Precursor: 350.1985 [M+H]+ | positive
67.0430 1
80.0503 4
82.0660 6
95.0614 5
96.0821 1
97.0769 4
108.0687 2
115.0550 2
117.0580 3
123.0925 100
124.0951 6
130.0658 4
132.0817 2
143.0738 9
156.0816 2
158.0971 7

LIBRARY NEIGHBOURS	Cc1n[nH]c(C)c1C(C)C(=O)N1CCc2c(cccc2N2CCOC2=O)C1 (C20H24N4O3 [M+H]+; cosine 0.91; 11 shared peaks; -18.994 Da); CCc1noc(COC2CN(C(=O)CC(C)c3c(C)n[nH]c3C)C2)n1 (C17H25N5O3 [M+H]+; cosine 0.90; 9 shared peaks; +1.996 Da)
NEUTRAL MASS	349.1903
CANDIDATE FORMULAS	C14H28ClF4N3 (+1.2 ppm), C20H23N5O (+2.8 ppm), C16H31NO5S (-3.1 ppm), C17H33ClNO2P (-7.2 ppm); 27 CHNOPSFCl formulas within 10 ppm
FORMULA	C20H23N5O
FRAGMENTS	158.0971 C11H12N+, 143.0738 C10H9N+, 123.0925 C7H11N2+, 95.0614 C5H7N2+, 80.0503 C5H6N+
SMILES	Cc1cc(C)n(C(C)C(=O)N2CC(n3cccn3)Cc3ccccc32)n1
INSTRUMENT	Bruker timsTOF Pro 2
COLLISION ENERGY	60 eV
